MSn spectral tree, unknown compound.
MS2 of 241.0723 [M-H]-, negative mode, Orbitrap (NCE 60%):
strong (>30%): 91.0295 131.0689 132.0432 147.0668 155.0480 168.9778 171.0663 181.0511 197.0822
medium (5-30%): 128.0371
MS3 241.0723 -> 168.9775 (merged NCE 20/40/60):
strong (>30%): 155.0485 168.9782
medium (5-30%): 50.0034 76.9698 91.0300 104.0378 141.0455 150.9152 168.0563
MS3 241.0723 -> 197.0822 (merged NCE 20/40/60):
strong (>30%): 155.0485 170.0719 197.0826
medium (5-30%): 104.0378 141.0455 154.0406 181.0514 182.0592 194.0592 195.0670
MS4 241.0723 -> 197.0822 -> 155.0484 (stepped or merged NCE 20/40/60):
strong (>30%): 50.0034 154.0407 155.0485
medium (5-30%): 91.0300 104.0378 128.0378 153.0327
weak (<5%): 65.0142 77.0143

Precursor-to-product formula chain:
C12H9N4O2- -(CO2)-> C11H9N4- -(C2H4N)-> C9H5N3-
Best-fit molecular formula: C12H10N4O2
Putative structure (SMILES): Cn1cc(-c2cn3ccc(C(=O)O)cc3n2)cn1
